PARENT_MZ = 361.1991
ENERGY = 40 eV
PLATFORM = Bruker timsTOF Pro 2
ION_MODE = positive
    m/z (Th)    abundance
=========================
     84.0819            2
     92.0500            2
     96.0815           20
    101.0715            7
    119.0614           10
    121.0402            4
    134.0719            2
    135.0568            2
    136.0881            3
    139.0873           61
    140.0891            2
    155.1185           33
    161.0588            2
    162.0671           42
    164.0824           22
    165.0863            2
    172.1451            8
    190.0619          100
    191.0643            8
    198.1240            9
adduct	[M+H]+
fragments	190.0619 C9H8N3O2+, 162.0671 C8H8N3O+, 139.0873 C7H11N2O+
formula	C17H24N6O3
rdbe	9
smiles	C(=O)(CN1CCC(NC(=O)Nc2cc(-c3ccco3)nn2C)CC1)NC
name	2-[4-({[3-(furan-2-yl)-1-methyl-1H-pyrazol-5-yl]carbamoyl}amino)piperidin-1-yl]-N-methylacetamide
